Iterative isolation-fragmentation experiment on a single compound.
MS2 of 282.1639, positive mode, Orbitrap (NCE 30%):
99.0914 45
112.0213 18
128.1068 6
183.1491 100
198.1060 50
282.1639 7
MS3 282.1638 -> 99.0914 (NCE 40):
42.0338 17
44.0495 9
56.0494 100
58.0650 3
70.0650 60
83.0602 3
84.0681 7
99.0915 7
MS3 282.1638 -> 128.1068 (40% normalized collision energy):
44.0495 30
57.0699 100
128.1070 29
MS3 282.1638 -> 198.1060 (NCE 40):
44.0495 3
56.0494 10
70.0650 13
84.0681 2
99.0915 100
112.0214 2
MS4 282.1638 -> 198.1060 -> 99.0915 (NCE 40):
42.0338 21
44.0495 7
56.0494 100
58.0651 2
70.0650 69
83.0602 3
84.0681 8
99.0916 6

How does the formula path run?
C14H24N3OS+ -(C9H13NOS)-> C5H11N2+
C14H24N3OS+ -(C7H10N2S)-> C7H14NO+
C14H24N3OS+ -(C5H8O)-> C9H16N3S+ -(C4H5NS)-> C5H11N2+
1. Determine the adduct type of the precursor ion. [M+H]+
2. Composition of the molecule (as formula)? C14H23N3OS
3. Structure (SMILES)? CCCCC(=O)N1CCN(Cc2nc(C)cs2)CC1
